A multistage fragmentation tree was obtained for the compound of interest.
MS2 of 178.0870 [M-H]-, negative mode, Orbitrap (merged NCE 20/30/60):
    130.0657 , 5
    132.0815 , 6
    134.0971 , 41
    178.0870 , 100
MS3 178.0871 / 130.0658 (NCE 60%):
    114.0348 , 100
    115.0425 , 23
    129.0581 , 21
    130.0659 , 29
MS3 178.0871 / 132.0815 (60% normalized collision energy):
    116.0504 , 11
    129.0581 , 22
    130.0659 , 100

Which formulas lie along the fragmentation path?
C10H12NO2-, minus CH4O2 gives C9H8N-
C10H12NO2-, minus CH2O2 gives C9H10N-
{"formula": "C10H13NO2", "smiles": "C(=O)(O)CNc1c(C)cccc1C"}
